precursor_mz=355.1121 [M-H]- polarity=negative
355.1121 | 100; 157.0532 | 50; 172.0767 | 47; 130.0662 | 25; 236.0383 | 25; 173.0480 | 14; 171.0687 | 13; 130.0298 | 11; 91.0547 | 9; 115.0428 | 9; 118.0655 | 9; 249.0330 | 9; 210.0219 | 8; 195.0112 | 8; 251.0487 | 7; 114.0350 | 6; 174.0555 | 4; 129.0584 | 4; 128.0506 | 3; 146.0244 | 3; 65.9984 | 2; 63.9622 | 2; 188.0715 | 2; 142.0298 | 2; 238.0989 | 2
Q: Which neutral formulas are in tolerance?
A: C19H20N2O3S (-0.2 ppm), C14H23F2O6P (-1.8 ppm), C15H24F3O2PS (+2.0 ppm); 50 CHNOPSFCl formulas within 5 ppm
Q: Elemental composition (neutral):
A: C19H20N2O3S
Q: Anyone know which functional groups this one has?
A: sulfonamide, benzene ring
Q: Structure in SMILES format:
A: Cc1noc(C)c1-c1ccc(S(=O)(=O)NCCc2ccccc2)cc1
Q: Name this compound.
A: 4-(3,5-DIMETHYL-1,2-OXAZOL-4-YL)-N-(2-PHENYLETHYL)BENZENE-1-SULFONAMIDE
Q: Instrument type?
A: Orbitrap ID-X, MSn scans merged into one pseudo-MS2
Q: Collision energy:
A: stepped or merged NCE 20/40/45/60
